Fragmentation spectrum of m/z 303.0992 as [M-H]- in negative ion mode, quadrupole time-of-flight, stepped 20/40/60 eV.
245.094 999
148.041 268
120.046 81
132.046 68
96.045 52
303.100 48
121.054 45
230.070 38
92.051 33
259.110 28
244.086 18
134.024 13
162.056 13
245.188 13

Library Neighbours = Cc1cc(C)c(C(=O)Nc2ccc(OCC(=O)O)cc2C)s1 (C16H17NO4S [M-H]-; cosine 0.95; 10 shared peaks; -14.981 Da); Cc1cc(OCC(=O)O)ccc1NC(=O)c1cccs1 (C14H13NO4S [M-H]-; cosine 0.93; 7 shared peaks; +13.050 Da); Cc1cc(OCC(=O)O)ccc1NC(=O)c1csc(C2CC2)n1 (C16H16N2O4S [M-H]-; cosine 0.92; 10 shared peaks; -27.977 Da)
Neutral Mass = 304.1059
Formula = C15H16N2O5
Fragments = 245.094 C13H13N2O3-; 230.070 C12H10N2O3-; 148.041 C8H6NO2-; 132.046 C8H6NO-; 121.054 C7H7NO-; 120.046 C7H6NO-; 96.045 C5H6NO-; 92.051 C6H6N-
Smiles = Cc1nc(C)c(C(=O)Nc2ccc(OCC(=O)O)cc2C)o1
